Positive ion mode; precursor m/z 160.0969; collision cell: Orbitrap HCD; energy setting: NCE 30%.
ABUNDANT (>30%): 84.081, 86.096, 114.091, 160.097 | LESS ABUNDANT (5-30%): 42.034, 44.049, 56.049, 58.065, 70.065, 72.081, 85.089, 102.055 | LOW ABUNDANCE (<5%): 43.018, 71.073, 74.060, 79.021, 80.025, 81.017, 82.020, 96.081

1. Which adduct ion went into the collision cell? [M+H]+
2. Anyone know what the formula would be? C7H13NO3
3. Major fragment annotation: 114.091 C6H12NO+; 102.055 C4H8NO2+; 86.096 C5H12N+; 85.089 C5H11N+; 84.081 C5H10N+; 70.065 C4H8N+; 58.065 C3H8N+; 56.049 C3H6N+
4. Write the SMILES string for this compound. CC1CN(C)CC(C(=O)O)O1
5. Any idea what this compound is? (2R,6R)-4,6-Dimethylmorpholine-2-carboxylic acid
